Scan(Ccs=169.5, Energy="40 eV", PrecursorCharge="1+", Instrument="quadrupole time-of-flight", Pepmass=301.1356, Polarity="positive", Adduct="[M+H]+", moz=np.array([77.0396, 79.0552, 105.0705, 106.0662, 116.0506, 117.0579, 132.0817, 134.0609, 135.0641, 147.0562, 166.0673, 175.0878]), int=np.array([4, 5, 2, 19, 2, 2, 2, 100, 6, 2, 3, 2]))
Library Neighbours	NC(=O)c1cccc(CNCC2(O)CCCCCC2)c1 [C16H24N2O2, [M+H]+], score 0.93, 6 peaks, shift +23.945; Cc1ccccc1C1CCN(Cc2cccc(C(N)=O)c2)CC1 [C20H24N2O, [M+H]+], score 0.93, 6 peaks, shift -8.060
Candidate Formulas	C17H17FN2O2 (+3.1 ppm), C9H22ClFN6S (-5.3 ppm), C12H18ClFN6 (+5.9 ppm), C15H25O2PS (-9.9 ppm); 37 CHNOPSFCl formulas within 10 ppm
Formula	C17H17FN2O2
Smiles	NC(=O)c1cccc(CN2CCOc3cccc(F)c3C2)c1
